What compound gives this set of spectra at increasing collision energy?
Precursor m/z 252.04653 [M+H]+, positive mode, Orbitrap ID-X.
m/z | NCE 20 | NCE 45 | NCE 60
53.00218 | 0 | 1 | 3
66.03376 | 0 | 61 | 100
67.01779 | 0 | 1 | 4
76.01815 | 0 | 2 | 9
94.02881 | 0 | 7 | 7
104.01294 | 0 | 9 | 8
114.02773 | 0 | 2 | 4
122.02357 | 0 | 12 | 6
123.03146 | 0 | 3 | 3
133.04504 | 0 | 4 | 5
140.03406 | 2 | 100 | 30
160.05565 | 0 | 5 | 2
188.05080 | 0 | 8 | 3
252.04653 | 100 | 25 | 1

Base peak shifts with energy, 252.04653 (C12H8F2NO3+) first, then 66.03376 (C4H4N+) at the top of the ramp.
formula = C12H7F2NO3
smiles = O=C(O)c1ccnc(Oc2ccc(F)cc2F)c1
